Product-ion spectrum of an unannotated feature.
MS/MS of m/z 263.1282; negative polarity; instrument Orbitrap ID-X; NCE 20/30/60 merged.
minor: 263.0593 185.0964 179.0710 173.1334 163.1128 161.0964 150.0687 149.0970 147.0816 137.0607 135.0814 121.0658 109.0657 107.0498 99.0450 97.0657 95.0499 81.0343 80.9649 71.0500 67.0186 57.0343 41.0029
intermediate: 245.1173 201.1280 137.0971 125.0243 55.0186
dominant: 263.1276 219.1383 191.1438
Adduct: [M-H]-
Neutral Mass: 264.1362
Precursor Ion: C15H19O4-
Fragments: 245.1173 C15H17O3-, 219.1383 C14H19O2-, 201.1280 C14H17O-, 191.1438 C13H19O-
Neutral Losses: H2O (water) to 245.1173; CO2 (carbon dioxide) to 219.1383
Formula: C15H20O4
Rdbe: 6
Class: Lipids and lipid-like molecules > Prenol lipids > Terpene lactones
Np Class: Terpenoids / Sesquiterpenoids
Groups: lactone; ketone; alcohol
Smiles: CC1=CCCC(C)C(=O)CC2=C(C)C(=O)OC2(O)C1
Name: (9E)-11a-hydroxy-3,6,10-trimethyl-6,7,8,11-tetrahydro-4H-cyclodeca[b]furan-2,5-dione
